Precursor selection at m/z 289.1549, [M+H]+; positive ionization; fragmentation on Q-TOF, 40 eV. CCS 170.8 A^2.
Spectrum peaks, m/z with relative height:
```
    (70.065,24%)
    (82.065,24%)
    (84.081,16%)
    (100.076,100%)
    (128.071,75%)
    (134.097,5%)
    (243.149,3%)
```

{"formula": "C16H20N2O3", "groups": "carboxylic acid; amide; tertiary amine; benzene ring; pyrrolidine", "smiles": "O=C(O)C1CCCN1CC(=O)N1CCc2ccccc2C1"}
